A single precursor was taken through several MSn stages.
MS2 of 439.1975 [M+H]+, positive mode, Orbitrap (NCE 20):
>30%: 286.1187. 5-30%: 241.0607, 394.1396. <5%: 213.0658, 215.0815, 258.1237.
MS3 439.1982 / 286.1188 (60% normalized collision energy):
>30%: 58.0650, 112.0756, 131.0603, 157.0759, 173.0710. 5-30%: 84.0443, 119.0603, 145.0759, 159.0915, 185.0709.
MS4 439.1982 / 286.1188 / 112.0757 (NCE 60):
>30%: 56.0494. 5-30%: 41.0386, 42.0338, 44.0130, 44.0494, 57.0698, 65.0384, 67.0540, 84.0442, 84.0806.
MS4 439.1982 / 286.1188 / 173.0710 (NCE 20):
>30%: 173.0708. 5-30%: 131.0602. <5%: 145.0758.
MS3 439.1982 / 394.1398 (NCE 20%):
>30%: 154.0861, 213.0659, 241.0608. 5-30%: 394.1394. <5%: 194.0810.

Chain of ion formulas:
C23H27N4O5+, minus C8H11NO2 gives C15H16N3O3+, minus C9H6N2O2 gives C6H10NO+
C23H27N4O5+, minus C8H11NO2 gives C15H16N3O3+, minus C5H7NO2 gives C10H9N2O+
C23H27N4O5+, minus C2H7N gives C21H20N3O5+
Give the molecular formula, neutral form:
C23H26N4O5
Report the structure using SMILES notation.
CCNC(=O)CCc1nc2ccccc2n(CC(=O)Nc2cc(OC)cc(OC)c2)c1=O
Which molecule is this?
3-(4-{[(3,5-DIMETHOXYPHENYL)CARBAMOYL]METHYL}-3-OXO-3,4-DIHYDROQUINOXALIN-2-YL)-N-ETHYLPROPANAMIDE
